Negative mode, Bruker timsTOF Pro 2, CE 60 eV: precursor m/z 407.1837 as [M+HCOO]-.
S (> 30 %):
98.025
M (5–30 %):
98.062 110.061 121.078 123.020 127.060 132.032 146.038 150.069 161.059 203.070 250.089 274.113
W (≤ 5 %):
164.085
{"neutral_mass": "362.1867", "precursor_ion": "C18H24FN6O4-", "fragments": "274.113 C13H13FN5O-, 110.061 C6H8NO-, 98.062 C5H8NO-, 98.025 C4H4NO2-", "formula": "C17H23FN6O2", "rdbe": "9", "groups": "amide; lactam; imidazole; pyrazole", "smiles": "c1(CNC(=O)C2CC(=O)N(CC)C2c2nccn2C)cnn(CCF)c1"}
